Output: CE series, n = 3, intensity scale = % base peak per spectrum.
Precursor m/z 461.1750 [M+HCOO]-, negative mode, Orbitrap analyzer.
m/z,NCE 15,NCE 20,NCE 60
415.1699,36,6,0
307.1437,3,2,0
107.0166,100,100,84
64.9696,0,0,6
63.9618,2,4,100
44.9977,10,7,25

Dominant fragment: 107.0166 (C3H7O2S-) at low energy, 63.9618 (O2S-) at high energy.
fragments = 415.1699 C22H27N2O4S-; 107.0166 C3H7O2S-; 63.9618 O2S-
formula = C22H28N2O4S
smiles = CCCS(=O)(=O)N1CCCc2cc(NC(=O)Cc3ccc(OCC)cc3)ccc21
